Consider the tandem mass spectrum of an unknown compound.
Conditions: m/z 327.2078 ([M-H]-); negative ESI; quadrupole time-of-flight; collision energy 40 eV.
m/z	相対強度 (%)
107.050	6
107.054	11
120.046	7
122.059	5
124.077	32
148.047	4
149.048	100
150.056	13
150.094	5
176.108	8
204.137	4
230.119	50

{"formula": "C20H28N2O2", "groups": "amide", "smiles": "C1(C(=O)NC2C=CCCC2)CC=CCC1C(=O)NC1C=CCCC1", "name": "(1R,2S)-N1,N2-bis(cyclohex-2-en-1-yl)cyclohex-4-ene-1,2-dicarboxamide"}
